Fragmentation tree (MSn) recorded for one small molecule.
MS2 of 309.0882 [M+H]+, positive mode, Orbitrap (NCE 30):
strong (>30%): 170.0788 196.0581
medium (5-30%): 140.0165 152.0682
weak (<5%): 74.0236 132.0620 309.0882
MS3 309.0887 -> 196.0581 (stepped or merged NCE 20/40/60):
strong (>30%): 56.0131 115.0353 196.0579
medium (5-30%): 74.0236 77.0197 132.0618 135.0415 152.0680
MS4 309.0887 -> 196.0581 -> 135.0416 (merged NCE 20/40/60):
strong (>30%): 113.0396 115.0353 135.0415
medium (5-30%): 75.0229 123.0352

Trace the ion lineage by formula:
C12H16F3N2O2S+ -(C5H7NS)-> C7H9F3NO2+ -(CH3NO2)-> C6H6F3+
1. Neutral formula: C12H15F3N2O2S
2. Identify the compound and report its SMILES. Cc1cscc1NC(=O)N1CCC(O)(C(F)(F)F)CC1
